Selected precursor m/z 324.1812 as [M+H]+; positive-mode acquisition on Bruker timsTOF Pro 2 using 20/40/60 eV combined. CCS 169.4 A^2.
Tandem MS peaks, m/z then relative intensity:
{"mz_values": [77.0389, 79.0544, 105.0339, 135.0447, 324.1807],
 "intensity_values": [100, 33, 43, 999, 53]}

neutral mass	323.1733
precursor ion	C17H26NO5+
fragments	135.0447 C8H7O2+, 105.0339 C7H5O+, 79.0544 C6H7+, 77.0389 C6H5+
diagnostic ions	135.0447 = methylenedioxybenzyl or methoxybenzoyl; 77.0389 = phenyl
formula	C17H25NO5
rdbe	6
groups	alcohol; tertiary amine; benzene ring; morpholine
smiles	CC1CN(CC(O)COCc2ccc3c(c2)OCO3)CC(C)O1
